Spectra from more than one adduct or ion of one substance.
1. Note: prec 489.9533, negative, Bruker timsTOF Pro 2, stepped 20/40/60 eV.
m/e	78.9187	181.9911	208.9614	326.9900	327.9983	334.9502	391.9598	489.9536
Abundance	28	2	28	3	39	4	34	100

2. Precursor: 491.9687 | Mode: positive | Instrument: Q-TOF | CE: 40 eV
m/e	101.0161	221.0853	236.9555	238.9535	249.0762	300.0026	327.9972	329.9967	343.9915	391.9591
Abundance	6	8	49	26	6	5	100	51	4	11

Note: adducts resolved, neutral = 490.9606 from 489.9533 as [M-H]-; 490.9614 from 491.9687 as [M+H]+.
{"formula": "C19H14BrN3O4S2", "fragments": "from the [M-H]- precursor, 391.9598 C16H11BrNO4S-, 327.9983 C16H11BrNO2-, 208.9614 C9H6BrO-, 78.9187 Br-", "smiles": "Cc1c(C(=O)Nc2ccc(S(=O)(=O)Nc3nccs3)cc2)oc2ccc(Br)cc12", "name": "5-bromo-3-methyl-N-{4-[(1,3-thiazol-2-yl)sulfamoyl]phenyl}-1-benzofuran-2-carboxamide"}
